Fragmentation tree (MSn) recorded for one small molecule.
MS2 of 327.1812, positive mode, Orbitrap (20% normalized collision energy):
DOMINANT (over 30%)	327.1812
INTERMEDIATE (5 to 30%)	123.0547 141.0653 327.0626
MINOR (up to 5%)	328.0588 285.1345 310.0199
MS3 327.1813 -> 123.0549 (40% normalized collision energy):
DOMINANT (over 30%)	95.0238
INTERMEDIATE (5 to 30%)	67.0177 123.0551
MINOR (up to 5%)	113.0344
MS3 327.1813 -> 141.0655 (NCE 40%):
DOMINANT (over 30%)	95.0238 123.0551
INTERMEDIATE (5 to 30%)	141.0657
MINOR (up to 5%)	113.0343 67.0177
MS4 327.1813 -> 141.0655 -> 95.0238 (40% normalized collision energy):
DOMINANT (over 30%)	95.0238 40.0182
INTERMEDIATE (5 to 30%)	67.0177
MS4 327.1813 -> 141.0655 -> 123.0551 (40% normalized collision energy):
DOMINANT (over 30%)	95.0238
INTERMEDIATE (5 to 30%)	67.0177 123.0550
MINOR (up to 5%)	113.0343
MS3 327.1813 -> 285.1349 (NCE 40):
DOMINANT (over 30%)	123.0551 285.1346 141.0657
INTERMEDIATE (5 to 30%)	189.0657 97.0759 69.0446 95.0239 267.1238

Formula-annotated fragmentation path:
C18H23N4O2+ -(C12H16N2O)-> C6H7N2O+
C18H23N4O2+ -(C3H6)-> C15H17N4O2+
adduct: [M+H]+
formula: C18H22N4O2
smiles: CCCN1C(=O)CCc2cc(NC(=O)c3ccn(CC)n3)ccc21
name: 1-ETHYL-N-(2-OXO-1-PROPYL-1,2,3,4-TETRAHYDROQUINOLIN-6-YL)-1H-PYRAZOLE-3-CARBOXAMIDE
